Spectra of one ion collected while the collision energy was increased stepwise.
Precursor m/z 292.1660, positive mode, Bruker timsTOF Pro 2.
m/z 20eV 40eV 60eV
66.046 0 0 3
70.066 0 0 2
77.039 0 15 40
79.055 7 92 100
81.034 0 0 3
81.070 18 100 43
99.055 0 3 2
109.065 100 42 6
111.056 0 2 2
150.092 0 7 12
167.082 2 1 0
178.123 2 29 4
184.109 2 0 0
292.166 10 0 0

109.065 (C7H9O+) rules the low-energy spectrum, and 79.055 (C6H7+) rules the high-energy one.
ADDUCT	[M+H]+
FRAGMENTS	178.123 C11H16NO+; 150.092 C9H12NO+; 109.065 C7H9O+; 81.070 C6H9+; 79.055 C6H7+; 77.039 C6H5+
FORMULA	C15H21N3O3
SMILES	CC(C(=O)NC1COCC1Oc1cnn(C)c1)=C1CCC1
